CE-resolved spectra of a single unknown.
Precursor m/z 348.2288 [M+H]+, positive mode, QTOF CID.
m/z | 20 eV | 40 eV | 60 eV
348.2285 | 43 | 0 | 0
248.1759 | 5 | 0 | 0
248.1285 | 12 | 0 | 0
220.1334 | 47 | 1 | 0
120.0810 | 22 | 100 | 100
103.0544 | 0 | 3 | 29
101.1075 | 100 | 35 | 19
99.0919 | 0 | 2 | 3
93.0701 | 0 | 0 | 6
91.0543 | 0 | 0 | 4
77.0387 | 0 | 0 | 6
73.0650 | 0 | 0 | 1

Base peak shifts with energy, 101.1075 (C5H13N2+) first, then 120.0810 (C8H10N+) at the top of the ramp.
1. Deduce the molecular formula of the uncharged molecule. C19H29N3O3
2. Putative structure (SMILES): CC(C)C(O)C(=O)NC(Cc1ccccc1)C(=O)N1CCN(C)CC1
